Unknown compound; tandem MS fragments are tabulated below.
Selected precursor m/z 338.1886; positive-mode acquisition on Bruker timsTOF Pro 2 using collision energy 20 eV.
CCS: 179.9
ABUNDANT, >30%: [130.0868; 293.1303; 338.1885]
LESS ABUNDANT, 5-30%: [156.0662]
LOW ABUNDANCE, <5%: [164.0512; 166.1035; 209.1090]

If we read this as [M+H]+, the neutral should be 338.1886 - 1.0073 = 337.1813 Da.
31 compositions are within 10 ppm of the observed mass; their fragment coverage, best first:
C17H24FN3O3 +3.4 ppm, 100%
C10H21F2N9O2 +8.0 ppm, 99%
C12H27N5O4S +8.7 ppm, 99%
In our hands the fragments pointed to C17H24FN3O3: +3.4 ppm, RDBE 7.
Product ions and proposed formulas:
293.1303 C15H18FN2O3+, loss of dimethylamine or ethylamine (C2H7N)
209.1090 C11H14FN2O+, loss of C6H11NO2
156.0662 C7H10NO3+, loss of C10H15FN2
130.0868 C6H12NO2+, loss of C11H13FN2O
These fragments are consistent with N-({4-[(dimethylamino)methyl]-3-fluorophenyl}methyl)-3,9-dioxa-7-azabicyclo[3.3.1]nonane-7-carboxamide, C17H24FN3O3 (CN(C)Cc1ccc(CNC(=O)N2CC3COCC(C2)O3)cc1F).
